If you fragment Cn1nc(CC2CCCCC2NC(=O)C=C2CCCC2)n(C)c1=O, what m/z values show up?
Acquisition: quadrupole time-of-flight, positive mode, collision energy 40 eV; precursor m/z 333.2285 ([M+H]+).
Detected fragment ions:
<peaks>
77.039 [0.02]
79.055 [0.13]
81.070 [0.33]
109.066 [1.00]
126.067 [0.28]
128.083 [0.02]
208.146 [0.60]
225.172 [0.05]
</peaks>
Ion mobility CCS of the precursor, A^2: 188.0
